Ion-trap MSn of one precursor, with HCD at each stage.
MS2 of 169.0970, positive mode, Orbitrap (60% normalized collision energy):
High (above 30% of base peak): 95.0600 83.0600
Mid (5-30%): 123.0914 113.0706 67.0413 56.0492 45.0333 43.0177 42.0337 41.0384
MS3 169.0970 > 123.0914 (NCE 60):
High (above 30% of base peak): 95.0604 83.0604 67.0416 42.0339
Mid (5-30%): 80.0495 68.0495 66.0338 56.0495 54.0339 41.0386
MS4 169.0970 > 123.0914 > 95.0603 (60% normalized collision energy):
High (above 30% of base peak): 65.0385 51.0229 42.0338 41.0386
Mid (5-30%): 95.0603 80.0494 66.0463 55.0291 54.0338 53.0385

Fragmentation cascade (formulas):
C8H13N2O2+ -(CH2O2)-> C7H11N2+ -(C2H4)-> C5H7N2+
Adduct	[M+H]+
Formula	C8H12N2O2
Smiles	CCC(C(=O)O)n1ccc(C)n1
Name	2-(3-methyl-1H-pyrazol-1-yl)butanoic acid
